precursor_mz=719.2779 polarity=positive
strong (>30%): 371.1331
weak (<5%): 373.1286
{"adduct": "[2M+Na]+", "formula": "C14H22F2N4O2S", "precursor_ion": "C28H44F4N8NaO4S2+", "instrument": "Bruker timsTOF Pro 2", "collision_energy": "stepped 20/40/60 eV", "ccs": "244.7"}
